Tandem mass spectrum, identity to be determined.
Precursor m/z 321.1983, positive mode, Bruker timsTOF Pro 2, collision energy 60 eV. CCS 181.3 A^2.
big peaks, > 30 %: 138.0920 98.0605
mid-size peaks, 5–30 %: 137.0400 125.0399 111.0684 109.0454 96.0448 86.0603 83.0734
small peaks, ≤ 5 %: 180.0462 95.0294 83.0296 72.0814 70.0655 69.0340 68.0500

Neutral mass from [M+H]+: 321.1983 - 1.0073 = 320.1910 Da.
Considering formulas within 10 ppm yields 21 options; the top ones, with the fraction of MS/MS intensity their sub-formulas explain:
C15H26F2N2O3 -0.4 ppm, 91%
C11H25FN8S +1.0 ppm, 92%
C18H25FN2O2 +3.2 ppm, 100%
C11H22F2N8O +8.0 ppm, 94%
C13H23F3N6 -8.1 ppm, 91%
The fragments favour C18H25FN2O2 (+3.2 ppm; RDBE 7).
Fragment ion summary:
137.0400 C8H6FO+, loss of C10H20N2O
125.0399 C7H6FO+, loss of C11H20N2O
111.0684 C6H9NO+, loss of C12H17FNO
109.0454 C7H6F+, loss of C11H20N2O2; fluorobenzyl
98.0605 C5H8NO+, loss of C13H18FNO
96.0448 C5H6NO+, loss of C13H20FNO
86.0603 C4H8NO+, loss of C14H18FNO
Structural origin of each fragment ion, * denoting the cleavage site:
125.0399 *C(*)Oc1cccc(F)c1
86.0603 *OC1CCN(*)C1
The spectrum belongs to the C18H25FN2O2 compound CC(C)C1NCCC1C(=O)N1CCC(Oc2cccc(F)c2)C1.
